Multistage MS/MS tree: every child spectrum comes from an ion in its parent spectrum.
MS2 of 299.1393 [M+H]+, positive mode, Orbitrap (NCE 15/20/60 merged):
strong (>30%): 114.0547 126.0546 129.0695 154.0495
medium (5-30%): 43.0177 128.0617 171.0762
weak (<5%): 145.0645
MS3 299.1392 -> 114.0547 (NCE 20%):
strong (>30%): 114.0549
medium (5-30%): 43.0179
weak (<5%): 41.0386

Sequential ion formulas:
C17H19N2O3+ -(C12H11NO)-> C5H8NO2+
formula	C17H18N2O3
name	1-{11-azatricyclo[6.2.1.0,2,7]undeca-2,4,6-trien-11-yl}-2-[(5-methyl-1,2-oxazol-3-yl)methoxy]ethan-1-one
smiles	Cc1cc(COCC(=O)N2C3CCC2c2ccccc23)no1
